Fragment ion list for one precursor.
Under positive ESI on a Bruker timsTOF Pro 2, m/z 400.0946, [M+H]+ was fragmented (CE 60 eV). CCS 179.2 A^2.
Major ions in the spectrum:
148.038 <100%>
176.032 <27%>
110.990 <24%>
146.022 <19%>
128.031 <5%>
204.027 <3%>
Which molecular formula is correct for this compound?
C17H16F3N3O3S
In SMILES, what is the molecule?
O=C(Cn1cc(C(F)(F)F)ccc1=O)N1CCN(C(=O)c2cccs2)CC1
